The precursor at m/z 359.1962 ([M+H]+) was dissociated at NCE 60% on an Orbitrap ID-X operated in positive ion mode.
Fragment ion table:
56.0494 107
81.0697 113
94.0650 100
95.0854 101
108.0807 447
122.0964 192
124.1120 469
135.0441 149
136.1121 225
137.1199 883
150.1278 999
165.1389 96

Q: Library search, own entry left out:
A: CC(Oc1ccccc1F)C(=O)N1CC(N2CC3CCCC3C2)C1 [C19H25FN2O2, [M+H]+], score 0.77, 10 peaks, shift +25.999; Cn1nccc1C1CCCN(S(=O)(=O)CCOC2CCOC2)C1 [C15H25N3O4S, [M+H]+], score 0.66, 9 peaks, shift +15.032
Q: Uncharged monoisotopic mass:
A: 358.1893
Q: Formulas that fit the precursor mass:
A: C20H26N2O4 (-0.9 ppm), C13H23FN8O3 (+3.4 ppm), C15H29F3N2O2S (-3.5 ppm), C19H29F2O2P (+4.5 ppm), C16H33F2O2PS (-4.9 ppm); 27 CHNOPSFCl formulas within 5 ppm
Q: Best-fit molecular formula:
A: C20H26N2O4
Q: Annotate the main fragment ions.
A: 150.1278 C10H16N+; 137.1199 C9H15N+; 124.1120 C8H14N+
Q: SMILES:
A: CC(Oc1ccc2c(c1)OCO2)C(=O)N1CC(N2CC3CCCC3C2)C1
